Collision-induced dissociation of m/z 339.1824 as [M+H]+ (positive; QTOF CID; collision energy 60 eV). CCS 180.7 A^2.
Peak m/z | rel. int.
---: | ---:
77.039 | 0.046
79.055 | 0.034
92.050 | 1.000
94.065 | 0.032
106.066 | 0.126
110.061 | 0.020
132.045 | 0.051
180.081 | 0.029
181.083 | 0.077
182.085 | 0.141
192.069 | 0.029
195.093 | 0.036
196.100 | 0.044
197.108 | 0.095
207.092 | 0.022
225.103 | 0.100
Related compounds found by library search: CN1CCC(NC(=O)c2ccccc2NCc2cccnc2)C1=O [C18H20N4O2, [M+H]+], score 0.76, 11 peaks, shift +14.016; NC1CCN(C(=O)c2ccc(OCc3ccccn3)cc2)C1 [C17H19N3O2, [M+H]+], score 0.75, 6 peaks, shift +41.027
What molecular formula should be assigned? C19H22N4O2
Which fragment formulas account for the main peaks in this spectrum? 225.103 C14H13N2O+, 197.108 C13H13N2+, 182.085 C12H10N2+, 106.066 C7H8N+, 92.050 C6H6N+
Tentative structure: Cc1cccc(C(=O)Nc2ccccc2CN2CCCC2C(N)=O)n1
